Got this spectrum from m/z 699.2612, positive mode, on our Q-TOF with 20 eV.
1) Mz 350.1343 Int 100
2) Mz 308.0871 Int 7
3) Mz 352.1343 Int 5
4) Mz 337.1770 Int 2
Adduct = [2M+H]+
Formula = C14H21F2N3O3S
